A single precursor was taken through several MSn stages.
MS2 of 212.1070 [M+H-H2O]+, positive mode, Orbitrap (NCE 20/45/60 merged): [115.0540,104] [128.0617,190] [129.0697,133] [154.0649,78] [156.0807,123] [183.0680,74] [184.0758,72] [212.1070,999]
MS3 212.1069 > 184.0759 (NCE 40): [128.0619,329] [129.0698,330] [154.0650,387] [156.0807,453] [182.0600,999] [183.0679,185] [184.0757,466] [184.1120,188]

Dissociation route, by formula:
C14H14NO+ -(C2H4)-> C12H10NO+
1. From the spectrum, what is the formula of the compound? C14H15NO2
2. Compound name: 1-Ethyl-2-methyl-4-phenyl-1H-pyrrole-3-carboxylic acid
3. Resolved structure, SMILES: CCn1cc(-c2ccccc2)c(C(=O)O)c1C
